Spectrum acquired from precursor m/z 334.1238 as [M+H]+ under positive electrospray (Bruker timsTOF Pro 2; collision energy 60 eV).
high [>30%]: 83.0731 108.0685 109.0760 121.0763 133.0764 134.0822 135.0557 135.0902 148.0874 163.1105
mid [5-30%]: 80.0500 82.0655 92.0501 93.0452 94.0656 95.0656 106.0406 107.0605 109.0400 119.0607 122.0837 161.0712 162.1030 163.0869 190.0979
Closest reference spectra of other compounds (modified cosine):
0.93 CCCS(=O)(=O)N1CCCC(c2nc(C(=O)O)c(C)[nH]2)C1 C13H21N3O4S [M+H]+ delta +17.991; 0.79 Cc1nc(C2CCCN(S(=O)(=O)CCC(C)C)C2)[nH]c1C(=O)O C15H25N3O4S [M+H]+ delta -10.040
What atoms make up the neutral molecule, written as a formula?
C13H20FN3O4S
Which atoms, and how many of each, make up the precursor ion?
C13H21FN3O4S+
Formula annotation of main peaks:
148.0874 C8H10N3+; 135.0902 C8H11N2+; 135.0557 C7H7N2O+; 133.0764 C8H9N2+; 121.0763 C7H9N2+; 109.0760 C6H9N2+; 108.0685 C6H8N2+; 83.0731 C5H9N+
Deduced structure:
Cc1nc(C2CCCN(S(=O)(=O)CCCF)C2)[nH]c1C(=O)O
